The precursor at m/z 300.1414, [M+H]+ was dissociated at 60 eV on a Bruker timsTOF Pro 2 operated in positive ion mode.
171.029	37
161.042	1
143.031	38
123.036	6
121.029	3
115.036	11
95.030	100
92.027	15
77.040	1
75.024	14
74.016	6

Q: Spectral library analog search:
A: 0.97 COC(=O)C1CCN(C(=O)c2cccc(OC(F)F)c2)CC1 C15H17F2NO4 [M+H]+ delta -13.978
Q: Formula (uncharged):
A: C15H19F2NO3
Q: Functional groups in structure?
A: amide; alcohol; benzene ring; piperidine
Q: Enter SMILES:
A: CC1CC(CO)CCN1C(=O)c1cccc(OC(F)F)c1
